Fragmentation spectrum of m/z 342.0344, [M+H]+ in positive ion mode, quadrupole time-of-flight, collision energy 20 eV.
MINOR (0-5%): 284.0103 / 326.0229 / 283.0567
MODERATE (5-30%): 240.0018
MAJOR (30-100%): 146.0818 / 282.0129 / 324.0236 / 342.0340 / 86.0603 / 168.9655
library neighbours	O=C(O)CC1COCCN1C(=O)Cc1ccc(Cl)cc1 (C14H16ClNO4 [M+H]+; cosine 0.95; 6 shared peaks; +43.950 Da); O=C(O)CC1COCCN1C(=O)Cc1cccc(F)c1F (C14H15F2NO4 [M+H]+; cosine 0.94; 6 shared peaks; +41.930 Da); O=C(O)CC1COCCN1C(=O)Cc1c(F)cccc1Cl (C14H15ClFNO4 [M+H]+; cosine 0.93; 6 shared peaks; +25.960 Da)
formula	C14H16BrNO4
smiles	c1cc(Br)ccc1CC(=O)N1CCOCC1CC(=O)O
